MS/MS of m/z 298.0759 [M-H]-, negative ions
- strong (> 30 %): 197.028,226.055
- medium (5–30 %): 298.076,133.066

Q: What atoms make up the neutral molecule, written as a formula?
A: C13H17NO5S
Q: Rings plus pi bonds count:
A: 6
Q: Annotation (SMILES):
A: CC1Cc2cc(S(=O)(=O)N(C)C(C)C(=O)O)ccc2O1
Q: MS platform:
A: Bruker timsTOF Pro 2
Q: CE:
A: stepped 20/40/60 eV
Q: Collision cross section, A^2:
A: 168.6
